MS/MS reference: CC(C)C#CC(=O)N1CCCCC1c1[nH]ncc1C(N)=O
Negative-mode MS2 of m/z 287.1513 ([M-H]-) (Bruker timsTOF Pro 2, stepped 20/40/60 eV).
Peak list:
133.077 5
176.083 24
191.094 18
193.109 17
219.089 40
244.145 17
287.151 100
Ion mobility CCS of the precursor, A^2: 171.4
